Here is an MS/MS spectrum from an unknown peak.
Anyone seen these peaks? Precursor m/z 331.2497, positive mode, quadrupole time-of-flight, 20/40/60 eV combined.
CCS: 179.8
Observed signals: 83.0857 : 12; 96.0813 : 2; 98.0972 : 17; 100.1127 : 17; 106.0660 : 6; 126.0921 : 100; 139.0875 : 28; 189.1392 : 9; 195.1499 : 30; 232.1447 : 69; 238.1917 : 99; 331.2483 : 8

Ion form [M+H]+; neutral M computed as 331.2497 - 1.0073 = 330.2424.
Only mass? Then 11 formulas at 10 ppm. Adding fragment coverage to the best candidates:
C19H30N4O +1.4 ppm, 100%
C16H31FN4O2 -2.1 ppm, 78%
C17H35N2O2P -3.6 ppm, 96%
C12H27FN10 +6.1 ppm, 65%
C16H34N4OS -8.8 ppm, 78%
The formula C19H30N4O best accounts for the observed fragments, at +1.4 ppm and RDBE 7.
Fragment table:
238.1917 C13H24N3O+, loss of C6H7N
232.1447 C13H18N3O+, loss of C6H13N
195.1499 C11H19N2O+, loss of C8H12N2
139.0875 C7H11N2O+, loss of C12H20N2
126.0921 C7H12NO+, loss of C12H19N3
100.1127 C6H14N+, loss of C13H17N3O
98.0972 C6H12N+, loss of C13H19N3O
Give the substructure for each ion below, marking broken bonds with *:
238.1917 *CN1CCC(NC(=O)N2CCCCC2C)CC1
232.1447 *C(=O)NC1CCN(CCc2ccncc2)CC1
139.0875 *NC(=O)N1CCCCC1C
126.0921 *C(=O)N1CCCCC1C
Final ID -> CC1CCCCN1C(=O)NC1CCN(CCc2ccncc2)CC1 | C19H30N4O
